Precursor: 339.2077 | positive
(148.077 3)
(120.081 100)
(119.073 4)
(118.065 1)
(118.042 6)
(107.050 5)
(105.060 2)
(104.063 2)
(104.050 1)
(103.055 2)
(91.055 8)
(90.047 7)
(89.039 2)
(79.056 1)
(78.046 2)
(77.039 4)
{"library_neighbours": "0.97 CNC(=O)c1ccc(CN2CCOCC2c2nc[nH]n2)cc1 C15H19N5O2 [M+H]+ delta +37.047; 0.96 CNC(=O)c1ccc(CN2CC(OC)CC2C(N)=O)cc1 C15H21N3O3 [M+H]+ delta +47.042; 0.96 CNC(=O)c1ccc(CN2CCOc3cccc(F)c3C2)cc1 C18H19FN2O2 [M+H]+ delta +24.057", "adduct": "[M+H]+", "candidate_formulas": "C21H26N2O2 (+2.9 ppm), C18H27F5 (-8.5 ppm), C15H31ClN2O4 (+9.4 ppm); 29 CHNOPSFCl formulas within 10 ppm", "formula": "C21H26N2O2", "fragments": "120.081 C8H10N+; 118.042 C8H6O+; 107.050 C7H7O+; 91.055 C7H7+; 90.047 C7H6+", "smiles": "C(c1ccc(C(=O)NC)cc1)N1CC(c2ccccc2)OCC1(C)C", "name": "4-[(5,5-dimethyl-2-phenylmorpholin-4-yl)methyl]-N-methylbenzamide", "instrument": "Bruker timsTOF Pro 2", "collision_energy": "60 eV", "ccs": "188.2"}
